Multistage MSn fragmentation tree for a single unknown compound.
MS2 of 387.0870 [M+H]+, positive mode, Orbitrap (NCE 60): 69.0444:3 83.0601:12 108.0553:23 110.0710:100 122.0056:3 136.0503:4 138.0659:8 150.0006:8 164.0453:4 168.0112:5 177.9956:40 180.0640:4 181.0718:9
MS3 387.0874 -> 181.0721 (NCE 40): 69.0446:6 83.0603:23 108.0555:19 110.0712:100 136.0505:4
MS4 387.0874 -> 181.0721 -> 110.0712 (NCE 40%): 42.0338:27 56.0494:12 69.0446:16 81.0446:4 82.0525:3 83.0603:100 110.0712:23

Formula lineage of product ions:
C16H15N6O4S+ -(C9H6N2O2S)-> C7H9N4O2+ -(C2HNO2)-> C5H8N3+
What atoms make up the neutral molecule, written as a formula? C16H14N6O4S
Which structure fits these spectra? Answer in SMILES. c1(=O)[nH]ccc2cc(C(=O)NCC3(c4nccn4C)NC(=O)NC3=O)sc12
